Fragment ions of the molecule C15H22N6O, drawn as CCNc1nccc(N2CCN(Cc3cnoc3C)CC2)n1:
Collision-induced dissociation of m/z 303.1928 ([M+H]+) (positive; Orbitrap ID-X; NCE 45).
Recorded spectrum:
54.0336 333
70.0648 74
82.0648 66
96.0440 338
137.0818 183
139.0975 213
151.0974 164
152.1051 103
163.0975 188
165.1131 999
179.1289 60
191.1288 207
206.1398 135
208.1556 641
220.1557 87
303.1930 188
